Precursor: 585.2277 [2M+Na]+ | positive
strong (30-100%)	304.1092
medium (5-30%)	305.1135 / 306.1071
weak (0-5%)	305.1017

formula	C13H19N3O2S
fragments	304.1092 C13H19N3NaO2S+
instrument	Bruker timsTOF Pro 2
collision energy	20 eV
ccs	247.0
